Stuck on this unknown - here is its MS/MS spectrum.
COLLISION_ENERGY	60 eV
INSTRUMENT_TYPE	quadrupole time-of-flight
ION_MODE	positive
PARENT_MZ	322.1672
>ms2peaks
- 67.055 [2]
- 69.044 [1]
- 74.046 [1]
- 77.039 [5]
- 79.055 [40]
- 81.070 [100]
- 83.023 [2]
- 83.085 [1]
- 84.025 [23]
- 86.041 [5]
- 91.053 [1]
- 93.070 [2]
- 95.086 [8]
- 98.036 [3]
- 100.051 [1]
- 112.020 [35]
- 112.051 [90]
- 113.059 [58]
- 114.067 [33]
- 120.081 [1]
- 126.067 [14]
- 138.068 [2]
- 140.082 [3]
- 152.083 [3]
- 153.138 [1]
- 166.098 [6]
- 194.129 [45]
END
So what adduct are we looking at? [M+H]+
Formula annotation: C15H20FN5O2
Structure, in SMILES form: Cn1c(CC2CCCCC2NC(=O)c2cc(F)c[nH]2)n[nH]c1=O
